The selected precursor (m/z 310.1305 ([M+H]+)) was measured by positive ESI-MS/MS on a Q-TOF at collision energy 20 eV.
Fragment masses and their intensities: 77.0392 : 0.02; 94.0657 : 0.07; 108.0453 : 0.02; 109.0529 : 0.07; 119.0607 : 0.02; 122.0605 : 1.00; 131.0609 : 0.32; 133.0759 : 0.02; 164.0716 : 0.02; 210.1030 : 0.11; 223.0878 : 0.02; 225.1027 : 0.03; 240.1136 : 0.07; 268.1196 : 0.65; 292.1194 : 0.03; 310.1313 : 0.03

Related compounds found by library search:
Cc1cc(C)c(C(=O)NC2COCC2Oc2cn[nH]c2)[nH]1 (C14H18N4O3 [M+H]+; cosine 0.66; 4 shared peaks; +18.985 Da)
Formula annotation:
C16H15N5O2
Write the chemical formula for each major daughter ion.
268.1196 C14H14N5O+; 122.0605 C7H8NO+; 94.0657 C6H8N+
Assigned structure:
c1(NC(C)=O)ccccc1OCc1nnnn1-c1ccccc1
What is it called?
N-{2-[(1-phenyl-1H-1,2,3,4-tetrazol-5-yl)methoxy]phenyl}acetamide
